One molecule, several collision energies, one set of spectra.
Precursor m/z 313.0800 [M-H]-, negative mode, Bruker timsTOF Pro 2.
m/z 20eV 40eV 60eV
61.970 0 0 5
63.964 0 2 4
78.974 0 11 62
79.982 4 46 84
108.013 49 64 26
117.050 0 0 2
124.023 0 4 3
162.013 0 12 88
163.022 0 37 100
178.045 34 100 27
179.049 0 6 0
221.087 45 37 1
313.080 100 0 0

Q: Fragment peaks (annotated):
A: 221.087 C10H13N4S-, 178.045 C8H8N3S-, 162.013 C7H4N3S-, 108.013 C2H6NO2S-, 79.982 H2NO2S-, 78.974 HNO2S-
Q: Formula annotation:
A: C12H18N4O2S2
Q: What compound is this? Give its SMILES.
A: CCc1cc2c(NCCNS(=O)(=O)CC)ncnc2s1
